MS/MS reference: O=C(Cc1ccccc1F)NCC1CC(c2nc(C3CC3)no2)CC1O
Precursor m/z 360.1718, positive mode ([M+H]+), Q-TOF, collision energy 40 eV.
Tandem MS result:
strong (>30%): 79.054 [C6H7+] 107.050 109.045 [C7H6F+] 189.103 [C11H13N2O+]
medium (5-30%): 77.039 [C6H5+] 85.077 94.066 [C6H8N+] 96.081 [C6H10N+] 111.056 122.061 [C7H8NO+] 124.076 [C7H10NO+] 154.067 [C8H9FNO+] 177.103 206.129 [C11H16N3O+]
weak (<5%): 81.070 [C6H9+] 130.066
